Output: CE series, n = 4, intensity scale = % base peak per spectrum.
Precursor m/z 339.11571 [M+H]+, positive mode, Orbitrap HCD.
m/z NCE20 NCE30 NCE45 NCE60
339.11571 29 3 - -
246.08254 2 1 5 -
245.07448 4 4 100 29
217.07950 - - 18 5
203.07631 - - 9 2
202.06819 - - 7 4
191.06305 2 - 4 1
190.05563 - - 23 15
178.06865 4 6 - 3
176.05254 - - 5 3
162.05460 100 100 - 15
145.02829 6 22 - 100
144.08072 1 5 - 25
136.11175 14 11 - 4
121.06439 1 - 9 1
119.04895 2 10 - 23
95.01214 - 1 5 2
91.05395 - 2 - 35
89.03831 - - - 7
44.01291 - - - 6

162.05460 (C9H8NO2+) rules the low-energy spectrum, and 145.02829 (C9H5O2+) rules the high-energy one.
FRAGMENTS	190.05563 C10H10N2S+, 162.05460 C9H8NO2+, 145.02829 C9H5O2+, 136.11175 C9H14N+, 119.04895 C8H7O+, 91.05395 C7H7+
FORMULA	C19H18N2O2S
SMILES	CCc1cccc(C)c1NC(=S)NC(=O)c1cc2ccccc2o1
